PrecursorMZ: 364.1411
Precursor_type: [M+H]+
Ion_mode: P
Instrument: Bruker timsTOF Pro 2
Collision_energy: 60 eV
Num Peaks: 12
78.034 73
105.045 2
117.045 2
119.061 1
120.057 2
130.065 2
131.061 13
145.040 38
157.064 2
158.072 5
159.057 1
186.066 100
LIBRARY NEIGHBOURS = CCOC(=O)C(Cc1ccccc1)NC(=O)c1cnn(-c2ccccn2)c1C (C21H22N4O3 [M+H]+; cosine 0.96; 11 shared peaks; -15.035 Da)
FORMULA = C19H17N5O3
FRAGMENTS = 186.066 C10H8N3O+; 158.072 C9H8N3+; 145.040 C8H5N2O+; 131.061 C8H7N2+; 78.034 C5H4N+
GROUPS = amide, methoxy, benzene ring, pyridine, pyrazole
SMILES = COCc1nc2cc(NC(=O)c3cnn(-c4ccccn4)c3C)ccc2o1
